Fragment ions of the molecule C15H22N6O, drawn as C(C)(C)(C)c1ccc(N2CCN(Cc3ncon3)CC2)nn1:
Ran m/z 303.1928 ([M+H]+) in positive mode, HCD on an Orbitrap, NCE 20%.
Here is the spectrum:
[303.192,1.000] [C15H23N6O+],[233.176,0.252] [C13H21N4+],[178.134,0.184] [C10H16N3+],[152.118,0.048] [C8H14N3+],[82.065,0.031] [C5H8N+],[204.149,0.025] [C12H18N3+]
